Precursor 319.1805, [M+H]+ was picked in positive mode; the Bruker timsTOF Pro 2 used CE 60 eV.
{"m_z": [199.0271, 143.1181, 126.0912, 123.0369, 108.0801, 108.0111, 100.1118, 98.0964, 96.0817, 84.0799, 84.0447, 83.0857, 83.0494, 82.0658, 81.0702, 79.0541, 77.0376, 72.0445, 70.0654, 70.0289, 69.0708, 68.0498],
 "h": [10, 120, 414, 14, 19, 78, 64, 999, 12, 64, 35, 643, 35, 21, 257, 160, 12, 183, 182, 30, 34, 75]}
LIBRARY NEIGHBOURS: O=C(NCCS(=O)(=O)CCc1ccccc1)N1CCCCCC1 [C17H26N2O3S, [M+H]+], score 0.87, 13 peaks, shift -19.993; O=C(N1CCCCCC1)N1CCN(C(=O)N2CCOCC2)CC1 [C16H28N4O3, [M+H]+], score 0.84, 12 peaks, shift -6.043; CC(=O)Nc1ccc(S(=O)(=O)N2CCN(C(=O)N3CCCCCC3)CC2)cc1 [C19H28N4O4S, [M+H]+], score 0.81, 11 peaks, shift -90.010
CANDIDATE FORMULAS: C13H26N4O3S (+2.1 ppm), C9H25F2N6O2P (-3.9 ppm), C15H24F2N2O3 (-7.2 ppm), C10H22N8O4 (-10.0 ppm); 26 CHNOPSFCl formulas within 10 ppm
FORMULA: C13H26N4O3S
PRECURSOR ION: C13H27N4O3S+
FRAGMENTS: 126.0912 C7H12NO+; 98.0964 C6H12N+; 83.0857 C6H11+; 81.0702 C6H9+; 72.0445 C3H6NO+
GROUPS: sulfonamide, urea, piperazine
SMILES: CN(C)S(=O)(=O)N1CCN(C(=O)N2CCCCCC2)CC1
